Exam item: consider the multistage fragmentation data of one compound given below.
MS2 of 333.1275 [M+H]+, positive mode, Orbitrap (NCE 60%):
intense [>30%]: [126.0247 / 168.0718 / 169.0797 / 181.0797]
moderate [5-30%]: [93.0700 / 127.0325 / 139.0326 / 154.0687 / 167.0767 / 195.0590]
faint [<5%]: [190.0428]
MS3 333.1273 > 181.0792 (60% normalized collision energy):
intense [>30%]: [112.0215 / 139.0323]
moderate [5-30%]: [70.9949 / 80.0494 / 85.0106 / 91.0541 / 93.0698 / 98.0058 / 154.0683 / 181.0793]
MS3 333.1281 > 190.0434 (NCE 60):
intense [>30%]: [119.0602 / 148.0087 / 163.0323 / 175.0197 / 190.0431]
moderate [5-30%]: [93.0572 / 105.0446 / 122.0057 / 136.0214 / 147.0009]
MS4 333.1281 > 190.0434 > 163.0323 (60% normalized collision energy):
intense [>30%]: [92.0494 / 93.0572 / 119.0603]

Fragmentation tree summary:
C17H21N2O3S+ -(C8H8O3)-> C9H13N2S+
{"formula": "C17H20N2O3S", "smiles": "COc1ccc(OCC(=O)Nc2nc3c(s2)CC(C)CC3)cc1"}
